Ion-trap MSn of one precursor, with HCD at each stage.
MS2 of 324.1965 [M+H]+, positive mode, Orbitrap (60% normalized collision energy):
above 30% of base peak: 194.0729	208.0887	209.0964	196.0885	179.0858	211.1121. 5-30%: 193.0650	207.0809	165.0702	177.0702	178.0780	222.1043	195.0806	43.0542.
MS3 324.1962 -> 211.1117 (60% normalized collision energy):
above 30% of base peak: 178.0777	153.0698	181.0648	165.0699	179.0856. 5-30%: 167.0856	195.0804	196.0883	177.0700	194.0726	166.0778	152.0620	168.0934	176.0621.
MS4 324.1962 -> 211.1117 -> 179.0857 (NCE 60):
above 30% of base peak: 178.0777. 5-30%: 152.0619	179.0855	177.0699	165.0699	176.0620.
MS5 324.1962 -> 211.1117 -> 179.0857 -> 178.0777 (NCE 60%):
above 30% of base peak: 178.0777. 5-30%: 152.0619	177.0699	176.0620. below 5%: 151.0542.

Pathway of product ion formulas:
C21H26NO2+ -(C6H11NO)-> C15H15O+ -(CH4O)-> C14H11+ -(H)-> C14H10+
Identify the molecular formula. C21H25NO2
Compound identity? 1-[5-(4-METHOXYPHENYL)-1-METHYL-1,2,3,4-TETRAHYDROISOQUINOLIN-2-YL]BUTAN-1-ONE
Best-matching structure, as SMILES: CCCC(=O)N1CCc2c(-c3ccc(OC)cc3)cccc2C1C
